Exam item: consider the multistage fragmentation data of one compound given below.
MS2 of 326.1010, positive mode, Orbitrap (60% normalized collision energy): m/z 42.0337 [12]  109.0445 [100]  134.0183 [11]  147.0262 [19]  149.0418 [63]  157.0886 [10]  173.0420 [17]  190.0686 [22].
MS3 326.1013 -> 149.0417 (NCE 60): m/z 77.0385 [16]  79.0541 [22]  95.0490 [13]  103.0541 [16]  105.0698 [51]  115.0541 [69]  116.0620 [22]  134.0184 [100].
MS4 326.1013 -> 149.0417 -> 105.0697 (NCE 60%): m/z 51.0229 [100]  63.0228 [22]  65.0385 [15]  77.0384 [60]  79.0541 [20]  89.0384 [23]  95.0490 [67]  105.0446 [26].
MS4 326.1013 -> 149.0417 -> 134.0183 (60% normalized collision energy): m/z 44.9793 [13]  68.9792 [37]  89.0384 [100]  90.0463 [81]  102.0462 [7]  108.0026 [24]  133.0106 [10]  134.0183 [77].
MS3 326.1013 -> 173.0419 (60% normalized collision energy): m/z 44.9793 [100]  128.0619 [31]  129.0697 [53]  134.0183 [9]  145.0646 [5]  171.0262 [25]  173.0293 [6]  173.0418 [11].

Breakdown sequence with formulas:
C19H17FNOS+ -(C10H8FNO)-> C9H9S+ -(CS)-> C8H9+
C19H17FNOS+ -(C10H8FNO)-> C9H9S+ -(CH3)-> C8H6S+
C19H17FNOS+ -(C8H8FNO)-> C11H9S+
Precursor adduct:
[M+H-H2O]+
Identify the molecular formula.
C19H18FNO2S
Putative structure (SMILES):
CC(O)(CNC(=O)Cc1ccc(F)cc1)c1cc2ccccc2s1
